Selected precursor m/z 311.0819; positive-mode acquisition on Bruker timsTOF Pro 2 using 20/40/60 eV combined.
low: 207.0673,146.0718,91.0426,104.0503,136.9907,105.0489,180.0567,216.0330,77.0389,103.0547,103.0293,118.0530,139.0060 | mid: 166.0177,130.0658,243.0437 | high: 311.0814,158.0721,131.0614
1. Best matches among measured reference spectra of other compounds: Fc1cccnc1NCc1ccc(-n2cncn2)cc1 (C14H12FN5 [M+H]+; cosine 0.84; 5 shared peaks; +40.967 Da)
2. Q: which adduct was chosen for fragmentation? [M+H]+
3. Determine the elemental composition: C15H11ClN6
4. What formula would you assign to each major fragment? 243.0437 C12H8ClN4+, 207.0673 C12H7N4+, 166.0177 C7H5ClN3+, 158.0721 C9H8N3+, 146.0718 C8H8N3+
5. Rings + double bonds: 13
6. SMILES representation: N#Cc1cnc(NCc2ccc(-n3cccn3)nc2)c(Cl)c1
